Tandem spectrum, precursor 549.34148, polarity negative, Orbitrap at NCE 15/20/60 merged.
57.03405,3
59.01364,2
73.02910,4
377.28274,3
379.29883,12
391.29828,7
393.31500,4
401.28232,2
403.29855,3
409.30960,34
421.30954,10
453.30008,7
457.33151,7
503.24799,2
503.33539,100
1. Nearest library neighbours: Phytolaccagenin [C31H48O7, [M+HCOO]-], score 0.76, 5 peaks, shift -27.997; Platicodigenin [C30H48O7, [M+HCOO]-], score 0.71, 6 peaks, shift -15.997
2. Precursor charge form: [M+HCOO]-
3. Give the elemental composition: C30H48O6
4. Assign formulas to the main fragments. 503.33539 C30H47O6-; 409.30960 C28H41O2-; 379.29883 C27H39O-
5. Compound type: Triterpenoids
6. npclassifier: Terpenoids; Triterpenoids
7. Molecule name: arjungenin
8. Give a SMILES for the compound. C1(C)(C)CCC2(C(=O)O)CCC3(C)C(=CCC4C5(C)CC(O)C(O)C(C)(CO)C5CCC43C)C2C1O
9. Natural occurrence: Vochysia divergens, Terminalia engleri, Terminalia chebula, among others
